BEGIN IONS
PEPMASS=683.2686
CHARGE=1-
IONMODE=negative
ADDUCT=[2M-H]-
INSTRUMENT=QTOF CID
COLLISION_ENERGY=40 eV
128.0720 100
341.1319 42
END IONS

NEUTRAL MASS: 342.1391
FORMULA: C16H20F2N2O4
GROUPS: carboxylic acid; urea; benzene ring; piperidine
SMILES: CC(NC(=O)N1CCCC(C(=O)O)C1)c1cccc(OC(F)F)c1
